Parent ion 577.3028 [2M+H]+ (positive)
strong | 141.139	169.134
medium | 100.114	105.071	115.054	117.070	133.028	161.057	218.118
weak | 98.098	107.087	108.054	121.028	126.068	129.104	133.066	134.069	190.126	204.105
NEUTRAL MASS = 288.1474
FORMULA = C16H20N2O3
FRAGMENTS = 218.118 C13H16NO2+, 133.028 C8H5O2+, 117.070 C9H9+, 115.054 C9H7+, 105.071 C8H9+
SMILES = CC1C(=O)N(C)CCN1C(=O)c1ccccc1OC1CC1
INSTRUMENT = Bruker timsTOF Pro 2
COLLISION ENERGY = 60 eV
CCS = 231.1
